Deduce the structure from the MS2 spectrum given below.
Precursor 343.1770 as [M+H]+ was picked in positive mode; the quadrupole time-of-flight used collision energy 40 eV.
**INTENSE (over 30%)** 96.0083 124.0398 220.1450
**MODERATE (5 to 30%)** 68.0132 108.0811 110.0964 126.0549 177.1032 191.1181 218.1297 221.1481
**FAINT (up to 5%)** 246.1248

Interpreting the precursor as [M+H]+ gives M = 343.1770 - 1.0073, i.e. 342.1697 Da.
Within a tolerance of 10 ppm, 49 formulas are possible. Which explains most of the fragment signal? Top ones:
C18H22N4O3 +1.6 ppm, 98%
C15H23FN4O4 -1.8 ppm, 98%
C16H27N2O4P -3.3 ppm, 100%
C12H23N8O2P +4.6 ppm, 100%
C11H19FN10O2 +6.1 ppm, 100%
Tie-break: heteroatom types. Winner C18H22N4O3 (+1.6 ppm, RDBE 10); runner-up C16H27N2O4P needs more element kinds.
Assign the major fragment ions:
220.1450 C12H18N3O+, loss of C6H5NO2
218.1297 C12H16N3O+, loss of C6H7NO2
191.1181 C11H15N2O+, loss of C7H8N2O2
177.1032 C10H13N2O+, loss of C8H10N2O2
126.0549 C6H8NO2+, loss of C12H15N3O
124.0398 C6H6NO2+, loss of C12H17N3O
108.0811 C7H10N+, loss of C11H13N3O3
96.0083 C4H2NO2+, loss of C14H21N3O
68.0132 C3H2NO+, loss of C15H21N3O2
Here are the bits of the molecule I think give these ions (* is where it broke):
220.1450 *N1CC2CCCC2(c2nnc(C3CC3)o2)C1
218.1297 *N1CC2CCCC2(c2nnc(C3CC3)o2)C1
177.1032 *C1CCCC1(*)c1nnc(C2CC2)o1
126.0549 *C(=O)c1conc1CC
The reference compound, CCc1nocc1C(=O)N1CC2CCCC2(c2nnc(C3CC3)o2)C1, has the formula C18H22N4O3.
